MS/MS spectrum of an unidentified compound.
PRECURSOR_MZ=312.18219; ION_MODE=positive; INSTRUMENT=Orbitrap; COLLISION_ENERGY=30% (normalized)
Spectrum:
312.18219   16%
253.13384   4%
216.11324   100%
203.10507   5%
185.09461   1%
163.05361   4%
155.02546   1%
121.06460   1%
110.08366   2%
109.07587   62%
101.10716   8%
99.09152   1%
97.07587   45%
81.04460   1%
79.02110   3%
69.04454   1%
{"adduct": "[M+H]+", "formula": "C17H21N5O", "smiles": "CCn1ccnc1CNc1ncc(-c2ccc(OC)cc2)n1C"}
